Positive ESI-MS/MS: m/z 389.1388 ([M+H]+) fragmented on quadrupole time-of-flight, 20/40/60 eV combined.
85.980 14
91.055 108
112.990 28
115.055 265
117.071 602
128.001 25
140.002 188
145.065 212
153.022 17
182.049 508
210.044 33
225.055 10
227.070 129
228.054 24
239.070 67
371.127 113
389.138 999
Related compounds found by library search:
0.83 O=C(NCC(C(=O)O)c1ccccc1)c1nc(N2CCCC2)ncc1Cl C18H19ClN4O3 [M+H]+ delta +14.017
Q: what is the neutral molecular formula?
C19H21ClN4O3
Give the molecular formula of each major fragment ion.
371.127 C19H20ClN4O2+, 210.044 C9H9ClN3O+, 182.049 C8H9ClN3+, 145.065 C10H9O+, 140.002 C5H3ClN3+, 117.071 C9H9+, 115.055 C9H7+, 91.055 C7H7+
Which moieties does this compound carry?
carboxylic acid, amide, benzene ring, pyrrolidine, pyrimidine, aryl chloride
Which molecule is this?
2-benzyl-3-{[5-chloro-2-(pyrrolidin-1-yl)pyrimidin-4-yl]formamido}propanoic acid
Structural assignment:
O=C(NCC(Cc1ccccc1)C(=O)O)c1nc(N2CCCC2)ncc1Cl
